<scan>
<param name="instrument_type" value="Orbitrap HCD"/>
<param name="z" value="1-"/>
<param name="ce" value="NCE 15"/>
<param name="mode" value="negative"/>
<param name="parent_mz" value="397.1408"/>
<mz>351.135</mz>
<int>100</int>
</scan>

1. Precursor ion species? [M+HCOO]-
2. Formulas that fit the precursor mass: C20H20N2O4 (+0.8 ppm), C13H20N8O2S (-1.1 ppm), C12H21F5N2O4 (+1.3 ppm), C17H24ClF3O2 (+2.6 ppm); 36 CHNOPSFCl formulas within 5 ppm
3. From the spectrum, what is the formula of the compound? C20H20N2O4
4. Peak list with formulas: 351.135 C20H19N2O4-
5. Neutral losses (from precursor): CH2O2 (formic acid from the adduct) to 351.135
6. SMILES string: O=C(O)c1cccc(C(=O)Nc2cccc(C(=O)N3CCCCC3)c2)c1
